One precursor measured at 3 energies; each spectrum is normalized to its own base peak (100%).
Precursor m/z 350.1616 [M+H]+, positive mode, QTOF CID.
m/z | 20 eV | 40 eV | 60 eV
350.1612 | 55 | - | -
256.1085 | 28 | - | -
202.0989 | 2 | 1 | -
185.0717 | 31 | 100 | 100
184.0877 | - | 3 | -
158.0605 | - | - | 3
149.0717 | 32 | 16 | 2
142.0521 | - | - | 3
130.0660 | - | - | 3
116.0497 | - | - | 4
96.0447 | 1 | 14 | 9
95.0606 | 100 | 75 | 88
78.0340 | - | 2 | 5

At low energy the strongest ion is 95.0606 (C5H7N2+), but at high energy 185.0717 (C11H9N2O+) outgrows it.
FRAGMENTS	256.1085 C14H14N3O2+, 185.0717 C11H9N2O+, 149.0717 C8H9N2O+, 95.0606 C5H7N2+
FORMULA	C19H19N5O2
SMILES	Cn1ncc(C(=O)NCCC(=O)Nc2ccncc2)c1-c1ccccc1
